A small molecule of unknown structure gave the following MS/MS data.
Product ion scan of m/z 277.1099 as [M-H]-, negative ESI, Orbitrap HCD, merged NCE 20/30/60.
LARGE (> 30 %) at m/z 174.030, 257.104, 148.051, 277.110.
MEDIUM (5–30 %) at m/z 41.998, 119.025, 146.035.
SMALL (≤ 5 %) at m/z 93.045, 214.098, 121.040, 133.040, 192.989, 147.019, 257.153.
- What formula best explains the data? C13H15FN4O2
- Can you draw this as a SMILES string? O=C1NCc2cc(NC(=O)N3CCCC(F)C3)cnc21
